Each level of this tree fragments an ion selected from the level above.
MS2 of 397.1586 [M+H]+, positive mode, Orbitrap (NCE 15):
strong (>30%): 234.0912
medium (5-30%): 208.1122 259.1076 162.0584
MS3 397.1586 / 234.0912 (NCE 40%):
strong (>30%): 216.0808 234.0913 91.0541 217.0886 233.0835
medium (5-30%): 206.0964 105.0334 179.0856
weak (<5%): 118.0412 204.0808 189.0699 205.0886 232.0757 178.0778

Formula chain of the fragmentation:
C22H25N2O3S+, minus C6H13NO2S gives C16H12NO+
1. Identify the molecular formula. C22H24N2O3S
2. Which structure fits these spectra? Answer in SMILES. C(=O)(NC(CCSC)C(=O)OC)c1cc2ccccc2n1Cc1ccccc1
